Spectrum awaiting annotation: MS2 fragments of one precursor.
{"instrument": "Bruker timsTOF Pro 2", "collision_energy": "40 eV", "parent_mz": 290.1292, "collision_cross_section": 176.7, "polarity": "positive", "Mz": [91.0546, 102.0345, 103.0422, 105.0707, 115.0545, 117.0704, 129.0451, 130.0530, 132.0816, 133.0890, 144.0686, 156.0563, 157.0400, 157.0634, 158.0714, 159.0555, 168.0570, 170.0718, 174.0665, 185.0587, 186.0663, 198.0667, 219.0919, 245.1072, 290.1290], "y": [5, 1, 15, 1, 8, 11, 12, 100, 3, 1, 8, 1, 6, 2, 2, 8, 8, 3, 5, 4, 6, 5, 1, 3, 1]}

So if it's [M+H]+, the molecule itself is 290.1292 - 1.0073 = 289.1219 Da.
26 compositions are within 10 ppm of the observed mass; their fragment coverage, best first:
C18H15N3O +1.4 ppm, 97%
C15H16FN3O2 -2.5 ppm, 95%
C8H13F2N9O +2.8 ppm, 87%
C11H12FN9 +6.8 ppm, 77%
C10H17ClFN7 +0.4 ppm, 74%
Candidate C18H15N3O preferred (+1.4 ppm, RDBE 13); candidates such as C15H16FN3O2 achieve the same coverage only with more heteroatom kinds.
Peak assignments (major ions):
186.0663 C10H8N3O+, loss of C8H8
174.0665 C9H8N3O+, loss of C9H8
168.0570 C10H6N3+, loss of C8H10O
159.0555 C9H7N2O+, loss of C9H9N
157.0400 C9H5N2O+, loss of C9H11N
130.0530 C8H6N2+, loss of C10H10NO
129.0451 C8H5N2+, loss of C10H11NO
117.0704 C9H9+, loss of C9H7N3O
115.0545 C9H7+, loss of C9H9N3O
Substructure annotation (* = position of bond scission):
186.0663 *C(*)NC(=O)c1ccnc2ccncc12
174.0665 *NC(=O)c1ccnc2ccncc12
159.0555 *C(=O)c1ccnc2ccncc12
157.0400 *C(=O)c1ccnc2ccncc12
Confirmed: O=C(NC1CC1c1ccccc1)c1ccnc2ccncc12 (C18H15N3O).
Alternative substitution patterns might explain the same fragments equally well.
